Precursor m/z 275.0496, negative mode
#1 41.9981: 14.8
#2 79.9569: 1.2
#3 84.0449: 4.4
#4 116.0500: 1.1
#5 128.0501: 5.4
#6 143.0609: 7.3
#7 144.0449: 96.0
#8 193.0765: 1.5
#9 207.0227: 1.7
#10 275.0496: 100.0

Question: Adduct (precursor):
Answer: [M-H]-
Question: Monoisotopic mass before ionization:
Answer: 276.0569
Question: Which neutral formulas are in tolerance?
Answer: C13H12N2O3S (0.0 ppm), C7H11F3N2O6 (-0.2 ppm), C11H14F2N2S2 (+0.8 ppm), C8H19Cl2N2O2P (+2.7 ppm), C6H18ClN4O2PS (-2.8 ppm); 25 CHNOPSFCl formulas within 5 ppm
Question: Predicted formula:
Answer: C13H12N2O3S
Question: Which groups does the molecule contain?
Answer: amide, sulfonamide, benzene ring, pyridine
Question: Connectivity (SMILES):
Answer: O=C(NS(=O)(=O)c1cccc2ncccc12)C1CC1
Question: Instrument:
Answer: Orbitrap ID-X
Question: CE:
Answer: NCE 20/45/60 merged
